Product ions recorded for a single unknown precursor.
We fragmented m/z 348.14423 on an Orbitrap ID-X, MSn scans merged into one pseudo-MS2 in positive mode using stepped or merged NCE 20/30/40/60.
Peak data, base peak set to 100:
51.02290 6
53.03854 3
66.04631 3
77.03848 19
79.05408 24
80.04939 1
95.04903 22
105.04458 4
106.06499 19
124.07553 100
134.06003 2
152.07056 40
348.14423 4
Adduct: [M+H]+
Diagnostic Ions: 77.03848 = phenyl
Formula: C19H17N5O2
Groups: benzene ring; pyridine; imidazole
Name: 1-{3-[5-(3,5-dimethylpyridin-2-yl)-1,2,4-oxadiazol-3-yl]phenyl}-5-methyl-2,3-dihydro-1H-imidazol-2-one
Smiles: Cc1cnc(-c2nc(-c3cccc(-n4c(C)c[nH]c4=O)c3)no2)c(C)c1
